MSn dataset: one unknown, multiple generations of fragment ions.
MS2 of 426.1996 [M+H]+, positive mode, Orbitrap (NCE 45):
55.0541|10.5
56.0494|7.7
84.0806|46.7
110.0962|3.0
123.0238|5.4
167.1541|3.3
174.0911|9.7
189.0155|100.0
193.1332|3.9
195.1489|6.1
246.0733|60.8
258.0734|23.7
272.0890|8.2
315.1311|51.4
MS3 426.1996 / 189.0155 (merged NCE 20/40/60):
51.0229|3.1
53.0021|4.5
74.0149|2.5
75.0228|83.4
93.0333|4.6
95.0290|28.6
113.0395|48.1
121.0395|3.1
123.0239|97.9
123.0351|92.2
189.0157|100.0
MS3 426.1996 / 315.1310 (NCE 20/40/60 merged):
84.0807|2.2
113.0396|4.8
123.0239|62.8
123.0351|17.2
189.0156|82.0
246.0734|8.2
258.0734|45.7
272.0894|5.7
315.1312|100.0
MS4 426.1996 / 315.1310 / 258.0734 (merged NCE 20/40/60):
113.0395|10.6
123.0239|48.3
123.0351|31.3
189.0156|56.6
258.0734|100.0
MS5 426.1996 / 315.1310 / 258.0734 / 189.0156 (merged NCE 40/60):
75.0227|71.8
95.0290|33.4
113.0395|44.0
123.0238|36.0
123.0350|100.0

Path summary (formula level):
C21H27F3N3O3+, minus C13H23N3O gives C8H4F3O2+
C21H27F3N3O3+, minus C6H9NO gives C15H18F3N2O2+, minus C3H7N gives C12H11F3NO2+, minus C4H7N gives C8H4F3O2+
1. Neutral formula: C21H26F3N3O3
2. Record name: 1-(CYCLOPROPYLMETHYL)-3-{4-[2-(TRIFLUOROMETHOXY)BENZOYL]-1,4-DIAZEPAN-1-YL}PYRROLIDIN-2-ONE
3. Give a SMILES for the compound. C1(N2CCCN(C(=O)c3ccccc3OC(F)(F)F)CC2)CCN(CC2CC2)C1=O
